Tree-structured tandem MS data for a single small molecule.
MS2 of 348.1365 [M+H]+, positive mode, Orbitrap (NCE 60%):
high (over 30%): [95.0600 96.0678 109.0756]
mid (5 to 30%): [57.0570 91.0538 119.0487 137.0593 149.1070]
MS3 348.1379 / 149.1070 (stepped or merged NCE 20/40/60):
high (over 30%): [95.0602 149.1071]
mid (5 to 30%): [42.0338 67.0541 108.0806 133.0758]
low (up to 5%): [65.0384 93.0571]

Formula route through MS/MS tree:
C17H22N3O3S+, minus C8H9NO3S gives C9H13N2+
Question: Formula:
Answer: C17H21N3O3S
Question: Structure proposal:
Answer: CC(=O)c1cccc(S(=O)(=O)N2CCCC(c3ccn(C)n3)C2)c1
